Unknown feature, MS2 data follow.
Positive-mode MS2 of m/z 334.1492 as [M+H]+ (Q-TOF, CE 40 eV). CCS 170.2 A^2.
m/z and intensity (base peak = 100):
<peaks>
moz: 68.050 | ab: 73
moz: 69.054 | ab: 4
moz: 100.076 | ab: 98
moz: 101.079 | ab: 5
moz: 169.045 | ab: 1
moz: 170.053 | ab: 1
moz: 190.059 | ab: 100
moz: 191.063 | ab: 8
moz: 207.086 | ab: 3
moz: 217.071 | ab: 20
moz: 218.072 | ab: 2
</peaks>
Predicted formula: C13H18F3N5O2. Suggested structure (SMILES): C(=O)(NCCNc1nccc(C(F)(F)F)n1)C1CC(OC)CN1.
